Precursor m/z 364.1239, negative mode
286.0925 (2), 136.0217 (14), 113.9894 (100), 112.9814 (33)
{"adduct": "[M-H]-", "neutral_mass": "365.1310", "candidate_formulas": "C19H19N5OS (+0.4 ppm), C16H20FN5O2S (-2.7 ppm), C16H26ClFNO3P (-3.0 ppm), C10H22F3N5O4S (-9.0 ppm); 88 CHNOPSFCl formulas within 10 ppm", "formula": "C19H19N5OS", "groups": "urea, benzene ring, pyridine, pyrrolidine", "smiles": "O=C(NCc1nnc(-c2ccccc2)s1)N1CCCC1c1ccncc1", "name": "N-[(5-phenyl-1,3,4-thiadiazol-2-yl)methyl]-2-(pyridin-4-yl)pyrrolidine-1-carboxamide", "instrument": "Bruker timsTOF Pro 2", "collision_energy": "40 eV", "ccs": "190.9"}
